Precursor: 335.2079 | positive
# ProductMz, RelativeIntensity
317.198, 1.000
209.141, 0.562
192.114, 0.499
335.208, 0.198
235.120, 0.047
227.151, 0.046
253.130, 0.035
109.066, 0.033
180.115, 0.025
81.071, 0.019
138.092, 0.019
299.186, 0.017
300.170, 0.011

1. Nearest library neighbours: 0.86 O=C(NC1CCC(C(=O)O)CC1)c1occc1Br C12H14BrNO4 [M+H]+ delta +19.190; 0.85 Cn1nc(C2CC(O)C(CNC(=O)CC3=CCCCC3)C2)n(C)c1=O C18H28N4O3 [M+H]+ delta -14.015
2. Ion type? [M+H]+
3. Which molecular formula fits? C17H26N4O3
4. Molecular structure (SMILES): N(CC1CC(c2nn(C)c(=O)n2C)CC1O)C(=O)C=C1CCCC1
5. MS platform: Bruker timsTOF Pro 2
6. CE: 20 eV
7. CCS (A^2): 183.5
